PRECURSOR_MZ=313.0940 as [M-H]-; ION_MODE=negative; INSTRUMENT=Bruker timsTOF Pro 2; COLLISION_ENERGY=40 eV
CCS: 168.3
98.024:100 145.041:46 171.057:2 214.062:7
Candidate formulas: C13H16F2N4OS (0.0 ppm), C15H14N4O4 (-0.7 ppm), C13H13F3N4O2 (+7.1 ppm), C8H14ClF3N8 (+9.8 ppm); 52 CHNOPSFCl formulas within 10 ppm. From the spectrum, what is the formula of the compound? C15H14N4O4. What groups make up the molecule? amide, imide, benzene ring, pyrimidine. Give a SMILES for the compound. O=C(NCCN1C(=O)CCC1=O)c1nc2ccccc2c(=O)[nH]1.
